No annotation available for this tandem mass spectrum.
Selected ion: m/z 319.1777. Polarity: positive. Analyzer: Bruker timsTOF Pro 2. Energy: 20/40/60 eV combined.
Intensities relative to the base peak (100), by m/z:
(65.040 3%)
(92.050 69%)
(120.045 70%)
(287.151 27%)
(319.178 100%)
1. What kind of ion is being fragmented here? [M+H]+
2. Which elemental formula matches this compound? C16H22N4O3
3. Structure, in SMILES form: COCCN1C(=O)NC2CN(C(=O)c3cccnc3C)CCC21
4. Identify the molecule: (3aR,7aS)-1-(2-methoxyethyl)-5-(2-methylpyridine-3-carbonyl)-octahydro-1H-imidazo[4,5-c]pyridin-2-one
